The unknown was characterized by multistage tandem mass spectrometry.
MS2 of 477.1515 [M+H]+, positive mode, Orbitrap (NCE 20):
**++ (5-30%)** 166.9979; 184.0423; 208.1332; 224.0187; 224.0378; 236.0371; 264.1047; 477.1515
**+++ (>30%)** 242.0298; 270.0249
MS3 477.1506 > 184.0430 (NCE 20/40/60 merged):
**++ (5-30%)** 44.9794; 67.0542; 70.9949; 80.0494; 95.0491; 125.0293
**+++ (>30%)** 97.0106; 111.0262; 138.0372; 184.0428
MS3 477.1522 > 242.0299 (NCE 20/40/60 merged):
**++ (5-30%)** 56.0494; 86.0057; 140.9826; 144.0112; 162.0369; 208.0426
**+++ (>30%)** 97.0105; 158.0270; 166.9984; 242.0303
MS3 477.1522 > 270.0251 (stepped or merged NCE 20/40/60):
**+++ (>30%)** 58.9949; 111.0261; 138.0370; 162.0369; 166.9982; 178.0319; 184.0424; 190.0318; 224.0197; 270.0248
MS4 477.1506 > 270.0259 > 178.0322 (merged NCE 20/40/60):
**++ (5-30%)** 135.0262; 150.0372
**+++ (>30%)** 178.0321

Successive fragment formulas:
C23H29N2O5S2+ -(C15H19NO3S)-> C8H10NO2S+
C23H29N2O5S2+ -(C13H17NO3)-> C10H12NO2S2+
C23H29N2O5S2+ -(C12H17NO2)-> C11H12NO3S2+ -(C2H4O2S)-> C9H8NOS+
FORMULA: C23H28N2O5S2
CLASS: Carboxylic acids and derivatives / Amino acids, peptides, and analogues
SMILES: c1ccsc1C1CN(CC(=O)O)C(=O)C(NC(CCc2ccccc2)C(=O)OCC)CS1
NAME: Temocapril
